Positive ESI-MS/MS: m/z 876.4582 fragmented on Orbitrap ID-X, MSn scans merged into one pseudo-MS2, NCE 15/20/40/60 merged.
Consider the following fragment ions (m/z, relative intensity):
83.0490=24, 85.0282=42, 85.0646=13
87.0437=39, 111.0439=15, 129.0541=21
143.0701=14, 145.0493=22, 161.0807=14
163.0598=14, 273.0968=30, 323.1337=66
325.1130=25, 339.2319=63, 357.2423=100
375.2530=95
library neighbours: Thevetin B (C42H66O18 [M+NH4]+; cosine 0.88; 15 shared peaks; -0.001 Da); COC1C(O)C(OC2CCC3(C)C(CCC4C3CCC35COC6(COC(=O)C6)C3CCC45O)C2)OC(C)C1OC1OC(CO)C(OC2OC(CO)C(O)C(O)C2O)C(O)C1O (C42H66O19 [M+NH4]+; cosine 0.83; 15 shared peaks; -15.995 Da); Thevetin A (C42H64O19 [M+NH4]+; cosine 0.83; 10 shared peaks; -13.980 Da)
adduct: [M+NH4]+
neutral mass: 858.4249
formula: C42H66O18
fragments: 375.2530 C23H35O4+; 357.2423 C23H33O3+; 323.1337 C13H23O9+
class: Steroid lactones
smiles: OC1C(CO)OC(OCC2OC(OC3C(C)OC(OC4CCC5(C)C(CCC6C5CCC5(C)C(C7=CC(=O)OC7)C(O)CC65O)C4)CC3OC)C(O)C(O)C2O)C(O)C1O
